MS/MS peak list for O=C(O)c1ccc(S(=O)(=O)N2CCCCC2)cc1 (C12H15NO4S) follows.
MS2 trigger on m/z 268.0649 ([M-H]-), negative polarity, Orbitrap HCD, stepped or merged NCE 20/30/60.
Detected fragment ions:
[63.9619,74] [O2S-] [64.9698,48] [HO2S-] [139.9932,37] [C6H4O2S-] [141.0012,93] [C6H5O2S-] [148.0432,59] [C5H10NO2S-] [155.0166,3] [224.0746,97] [C11H14NO2S-] [268.0643,100] [C12H14NO4S-]
